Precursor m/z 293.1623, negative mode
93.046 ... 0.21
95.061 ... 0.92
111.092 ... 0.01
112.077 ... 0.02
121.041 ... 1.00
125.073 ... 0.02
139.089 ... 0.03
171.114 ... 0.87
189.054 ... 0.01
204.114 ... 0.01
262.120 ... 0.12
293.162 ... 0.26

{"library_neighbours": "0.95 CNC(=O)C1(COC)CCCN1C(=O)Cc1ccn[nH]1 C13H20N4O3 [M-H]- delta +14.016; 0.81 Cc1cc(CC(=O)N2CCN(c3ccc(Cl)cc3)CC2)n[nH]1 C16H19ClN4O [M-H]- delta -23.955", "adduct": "[M-H]-", "formula": "C14H22N4O3", "neutral_losses": "CH5N (methylamine) to 262.120", "name": "2-(methoxymethyl)-N-methyl-1-[2-(5-methyl-1H-pyrazol-3-yl)acetyl]pyrrolidine-2-carboxamide", "smiles": "c1(C)cc(CC(=O)N2CCCC2(COC)C(=O)NC)n[nH]1", "instrument": "Bruker timsTOF Pro 2", "collision_energy": "20/40/60 eV combined", "ccs": "169.9"}
